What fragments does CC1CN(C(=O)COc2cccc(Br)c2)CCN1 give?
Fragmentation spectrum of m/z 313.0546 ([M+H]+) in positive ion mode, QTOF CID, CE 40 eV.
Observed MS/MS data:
MID [5 to 30%]:
255.9976; 156.9651; 98.0845; 101.1077; 99.0924; 78.0474; 82.0658; 113.1080; 99.0681; 68.0512; 110.0605; 84.0820; 84.0459
HIGH [over 30%]:
184.9602; 154.9502; 85.0529
CCS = 160.9
